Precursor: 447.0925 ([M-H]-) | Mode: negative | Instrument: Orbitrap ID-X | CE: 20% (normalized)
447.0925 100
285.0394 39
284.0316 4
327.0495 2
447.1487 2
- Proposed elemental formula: C21H20O11
- Molecule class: Flavonoid glycosides
- NP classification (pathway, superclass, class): Shikimates and Phenylpropanoids / Flavonoids / Flavonols
- Substructure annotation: phenol; alcohol; glycoside; benzene ring
- Which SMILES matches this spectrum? O=c1c(O)c(-c2ccc(O)cc2)oc2cc(OC3OC(CO)C(O)C(O)C3O)cc(O)c12
